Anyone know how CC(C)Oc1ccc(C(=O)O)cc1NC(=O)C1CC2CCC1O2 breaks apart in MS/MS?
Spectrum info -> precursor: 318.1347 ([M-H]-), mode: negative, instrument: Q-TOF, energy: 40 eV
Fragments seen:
107.0379(0.37); 134.0245(0.08); 188.0719(0.22); 231.0903(1.00); 274.1450(0.04)
